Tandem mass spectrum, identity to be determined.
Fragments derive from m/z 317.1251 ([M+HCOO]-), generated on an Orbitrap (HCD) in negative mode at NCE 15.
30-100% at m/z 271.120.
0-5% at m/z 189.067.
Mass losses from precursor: CH2O2 (formic acid from the adduct) to 271.120. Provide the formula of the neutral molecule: C14H16N4O2. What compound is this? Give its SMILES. c1cnn(C)c1C(=O)Nc1cc(C(=O)NC)ccc1C. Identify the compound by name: 1-methyl-N-[2-methyl-5-(methylcarbamoyl)phenyl]-1H-pyrazole-5-carboxamide.
